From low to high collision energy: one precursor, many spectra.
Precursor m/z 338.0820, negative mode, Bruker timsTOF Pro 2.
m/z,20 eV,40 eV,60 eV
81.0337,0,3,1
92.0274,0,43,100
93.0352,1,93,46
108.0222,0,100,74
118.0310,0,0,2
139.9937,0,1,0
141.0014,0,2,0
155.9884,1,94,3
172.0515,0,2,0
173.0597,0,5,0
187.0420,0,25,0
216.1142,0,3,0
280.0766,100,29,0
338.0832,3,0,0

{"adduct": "[M-H]-", "fragments": "280.0766 C12H14N3O3S-, 93.0352 C6H5O-", "formula": "C14H17N3O5S", "smiles": "CC(C)n1ccc(NS(=O)(=O)c2ccc(OCC(=O)O)cc2)n1"}
